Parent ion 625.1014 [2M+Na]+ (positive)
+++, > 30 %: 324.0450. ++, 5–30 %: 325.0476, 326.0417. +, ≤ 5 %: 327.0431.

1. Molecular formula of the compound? C11H15N3O3S2
2. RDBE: 6
3. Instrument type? Bruker timsTOF Pro 2
4. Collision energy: 40 eV
5. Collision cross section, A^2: 236.8
